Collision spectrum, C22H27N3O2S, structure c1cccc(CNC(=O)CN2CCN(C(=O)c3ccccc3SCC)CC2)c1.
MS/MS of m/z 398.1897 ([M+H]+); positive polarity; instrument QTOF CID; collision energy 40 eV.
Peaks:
# tall (> 30 %)
165.037, 147.027, 135.027
# medium (5–30 %)
263.121, 137.042, 132.057, 123.027
# short (≤ 5 %)
149.022
Collision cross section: 205.1
